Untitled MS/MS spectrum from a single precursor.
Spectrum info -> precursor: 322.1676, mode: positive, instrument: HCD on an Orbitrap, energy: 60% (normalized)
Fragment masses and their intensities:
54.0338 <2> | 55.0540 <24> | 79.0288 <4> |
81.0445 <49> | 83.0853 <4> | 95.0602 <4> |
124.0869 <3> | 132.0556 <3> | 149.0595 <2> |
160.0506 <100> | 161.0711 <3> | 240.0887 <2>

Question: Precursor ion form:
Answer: [M+H]+
Question: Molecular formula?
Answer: C18H19N5O
Question: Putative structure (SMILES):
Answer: O=C(Nc1nc2ccccc2n1C1CCCCC1)c1ccncn1
Question: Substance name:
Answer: N-(1-cyclohexyl-1H-1,3-benzodiazol-2-yl)pyrimidine-4-carboxamide
